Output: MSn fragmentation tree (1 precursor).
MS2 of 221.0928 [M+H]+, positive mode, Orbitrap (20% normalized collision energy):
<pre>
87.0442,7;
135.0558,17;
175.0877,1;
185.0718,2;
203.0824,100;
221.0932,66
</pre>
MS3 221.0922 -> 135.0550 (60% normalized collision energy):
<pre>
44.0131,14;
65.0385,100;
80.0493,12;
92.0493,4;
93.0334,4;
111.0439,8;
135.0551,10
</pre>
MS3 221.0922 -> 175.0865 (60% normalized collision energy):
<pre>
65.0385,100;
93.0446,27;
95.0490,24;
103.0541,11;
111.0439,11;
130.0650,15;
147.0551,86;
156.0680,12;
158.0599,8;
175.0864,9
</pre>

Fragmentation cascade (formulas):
C11H13N2O3+ -(C4H6O2)-> C7H7N2O+
C11H13N2O3+ -(CH2O2)-> C10H11N2O+
{"formula": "C11H12N2O3", "smiles": "O=C(O)CCCNc1nc2ccccc2o1"}
